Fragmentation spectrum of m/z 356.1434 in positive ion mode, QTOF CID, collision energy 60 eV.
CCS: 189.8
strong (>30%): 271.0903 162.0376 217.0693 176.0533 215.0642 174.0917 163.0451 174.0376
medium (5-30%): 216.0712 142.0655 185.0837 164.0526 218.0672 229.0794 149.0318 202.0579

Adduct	[M+H]+
Formula	C19H21N3O2S
Rdbe	11
Groups	lactam, benzene ring, thiazole
Smiles	CN1C(=O)CCc2cc(-c3csc(CCN4CCCC4=O)n3)ccc21
